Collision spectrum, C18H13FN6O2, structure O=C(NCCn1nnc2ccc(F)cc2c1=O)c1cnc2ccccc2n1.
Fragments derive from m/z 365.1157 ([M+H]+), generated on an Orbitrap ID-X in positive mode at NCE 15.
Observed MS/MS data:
strong (>30%): 200.0822 199.0982
medium (5-30%): 337.1100 294.0679 147.0556
weak (<5%): 207.0569 182.0617 175.0508 164.0510 163.0670 131.0606
